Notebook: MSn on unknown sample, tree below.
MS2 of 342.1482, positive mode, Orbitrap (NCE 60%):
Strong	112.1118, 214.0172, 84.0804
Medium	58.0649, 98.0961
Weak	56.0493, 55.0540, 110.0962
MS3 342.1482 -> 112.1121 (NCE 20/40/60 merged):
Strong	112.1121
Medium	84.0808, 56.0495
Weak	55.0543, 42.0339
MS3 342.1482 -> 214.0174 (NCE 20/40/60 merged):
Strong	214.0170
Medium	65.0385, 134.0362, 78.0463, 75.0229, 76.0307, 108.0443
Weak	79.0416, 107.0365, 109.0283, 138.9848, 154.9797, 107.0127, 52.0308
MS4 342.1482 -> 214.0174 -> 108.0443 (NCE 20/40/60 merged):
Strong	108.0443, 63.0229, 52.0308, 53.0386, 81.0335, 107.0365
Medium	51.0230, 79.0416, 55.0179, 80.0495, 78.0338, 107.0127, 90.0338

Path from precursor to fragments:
C15H24N3O4S+ -(C8H10N2O4S)-> C7H14N+
C15H24N3O4S+ -(C7H16N2)-> C8H8NO4S+ -(C2H2O3S)-> C6H6NO+
1. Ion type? [M+H]+
2. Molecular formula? C15H23N3O4S
3. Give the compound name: Levosulpiride
4. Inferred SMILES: N1(CC)CCCC1CNC(=O)c1cc(S(N)(=O)=O)ccc1OC
